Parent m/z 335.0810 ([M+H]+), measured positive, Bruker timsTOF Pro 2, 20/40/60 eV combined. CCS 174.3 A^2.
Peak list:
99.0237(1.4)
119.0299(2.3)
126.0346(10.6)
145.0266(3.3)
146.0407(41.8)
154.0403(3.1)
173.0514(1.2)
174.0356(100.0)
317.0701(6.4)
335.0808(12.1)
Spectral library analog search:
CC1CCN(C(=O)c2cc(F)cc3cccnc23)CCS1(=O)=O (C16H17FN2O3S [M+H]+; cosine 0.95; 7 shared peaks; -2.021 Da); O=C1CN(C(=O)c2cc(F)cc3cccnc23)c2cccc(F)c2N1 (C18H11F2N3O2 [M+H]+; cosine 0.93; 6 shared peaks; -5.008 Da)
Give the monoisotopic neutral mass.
334.0729
Which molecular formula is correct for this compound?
C17H10F4N2O
Suggested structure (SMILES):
O=C(Nc1ccc(C(F)(F)F)cc1)c1cc(F)cc2cccnc12
